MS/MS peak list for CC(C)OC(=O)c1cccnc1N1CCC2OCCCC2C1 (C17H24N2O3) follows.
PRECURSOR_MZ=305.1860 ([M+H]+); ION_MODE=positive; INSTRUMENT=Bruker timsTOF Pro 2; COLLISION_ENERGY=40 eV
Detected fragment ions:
79.0545;5(C6H7+) 95.0861;8(C7H11+)
97.0653;16(C6H9O+) 106.0294;10(C6H4NO+)
107.0609;5(C6H7N2+) 123.0812;20(C8H11O+)
133.0404;100(C7H5N2O+) 135.0561;58(C7H7N2O+)
151.0510;64(C7H7N2O2+) 159.0559;8(C9H7N2O+)
161.0717;46(C9H9N2O+) 175.0866;5(C10H11N2O+)
177.0663;7(C9H9N2O2+) 185.0711;5(C11H9N2O+)
199.0866;6(C12H11N2O+) 201.1026;24(C12H13N2O+)
217.0973;6(C12H13N2O2+) 227.1175;10(C14H15N2O+)
245.1285;31(C14H17N2O2+) 263.1391;51(C14H19N2O3+)
